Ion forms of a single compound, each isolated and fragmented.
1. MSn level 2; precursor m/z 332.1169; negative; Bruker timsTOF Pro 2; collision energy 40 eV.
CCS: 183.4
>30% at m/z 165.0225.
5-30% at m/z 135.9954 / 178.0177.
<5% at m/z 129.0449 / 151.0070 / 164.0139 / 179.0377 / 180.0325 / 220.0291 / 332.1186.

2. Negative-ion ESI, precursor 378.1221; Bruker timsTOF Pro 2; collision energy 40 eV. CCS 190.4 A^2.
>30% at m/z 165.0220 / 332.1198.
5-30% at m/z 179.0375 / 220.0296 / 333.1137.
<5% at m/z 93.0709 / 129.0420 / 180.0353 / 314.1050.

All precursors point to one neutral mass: 333.1242 from 332.1169 as [M-H]-; 333.1239 from 378.1221 as [M+HCOO]-.
Q: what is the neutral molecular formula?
C17H20ClN3O2
Assign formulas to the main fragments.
from the [M+HCOO]- precursor, 332.1198 C17H19ClN3O2-, 220.0296 C10H7ClN3O-, 179.0375 C9H8ClN2-, 165.0220 C8H6ClN2-, 93.0709 C7H9-
Elucidated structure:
Cn1c(CNC(=O)C2CC23CCOCC3)nc2cc(Cl)ccc21
